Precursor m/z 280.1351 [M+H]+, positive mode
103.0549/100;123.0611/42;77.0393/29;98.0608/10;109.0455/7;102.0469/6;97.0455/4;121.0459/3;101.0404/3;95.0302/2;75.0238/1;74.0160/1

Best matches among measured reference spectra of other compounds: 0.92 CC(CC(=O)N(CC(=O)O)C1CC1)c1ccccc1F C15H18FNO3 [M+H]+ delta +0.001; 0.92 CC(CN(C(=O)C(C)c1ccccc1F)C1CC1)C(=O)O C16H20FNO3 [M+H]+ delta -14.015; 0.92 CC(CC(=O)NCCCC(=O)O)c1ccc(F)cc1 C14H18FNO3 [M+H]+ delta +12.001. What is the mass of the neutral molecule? 279.1271. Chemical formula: C15H18FNO3. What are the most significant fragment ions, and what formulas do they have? 123.0611 C8H8F+; 109.0455 C7H6F+; 98.0608 C5H8NO+. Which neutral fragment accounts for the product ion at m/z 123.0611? C7H11NO3. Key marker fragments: 109.0455 = fluorobenzyl. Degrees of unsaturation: 7. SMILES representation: CC(CC(=O)NC1CC(C(=O)O)C1)c1ccc(F)cc1. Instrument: Bruker timsTOF Pro 2. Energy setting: 60 eV. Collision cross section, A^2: 164.7.
